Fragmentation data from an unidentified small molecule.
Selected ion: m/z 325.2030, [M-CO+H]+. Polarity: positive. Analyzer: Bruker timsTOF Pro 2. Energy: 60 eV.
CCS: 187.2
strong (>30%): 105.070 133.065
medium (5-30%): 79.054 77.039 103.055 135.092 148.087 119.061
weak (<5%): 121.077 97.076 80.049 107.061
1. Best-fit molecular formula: C20H24N4O2
2. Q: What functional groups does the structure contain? amide, lactam, benzene ring, pyrazole
3. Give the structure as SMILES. CCN1C(=O)CC(C(=O)N2CCc3ccccc32)C1c1cnn(C)c1C
4. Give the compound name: (4S,5S)-4-(2,3-dihydro-1H-indole-1-carbonyl)-5-(1,5-dimethyl-1H-pyrazol-4-yl)-1-ethylpyrrolidin-2-one
